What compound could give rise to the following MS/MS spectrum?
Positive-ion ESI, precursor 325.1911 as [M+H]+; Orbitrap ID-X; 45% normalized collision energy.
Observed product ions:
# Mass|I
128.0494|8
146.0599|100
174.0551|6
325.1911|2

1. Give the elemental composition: C20H24N2O2
2. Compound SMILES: O=C(c1nccc2ccccc12)N1CCC(C2CCOCC2)CC1
